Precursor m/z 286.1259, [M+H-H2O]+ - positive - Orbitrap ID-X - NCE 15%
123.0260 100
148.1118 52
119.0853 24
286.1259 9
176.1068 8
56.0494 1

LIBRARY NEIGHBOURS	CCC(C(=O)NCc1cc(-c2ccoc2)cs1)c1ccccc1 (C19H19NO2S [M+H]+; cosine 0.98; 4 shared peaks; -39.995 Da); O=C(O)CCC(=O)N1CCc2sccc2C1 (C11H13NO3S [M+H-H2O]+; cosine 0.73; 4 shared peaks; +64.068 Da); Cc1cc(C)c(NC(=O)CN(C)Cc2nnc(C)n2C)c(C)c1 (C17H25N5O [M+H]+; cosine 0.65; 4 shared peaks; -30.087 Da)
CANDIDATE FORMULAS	C9H17N7O5 (+0.2 ppm), C17H21NO2S (-0.4 ppm), C10H21N7S2 (-2.6 ppm); 17 CHNOPSFCl formulas within 5 ppm
FORMULA	C17H21NO2S
PRECURSOR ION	C17H20NOS+
GROUPS	amide; alcohol; benzene ring; thiophene
SMILES	CCC(C(=O)NCCC(O)c1cccs1)c1ccccc1
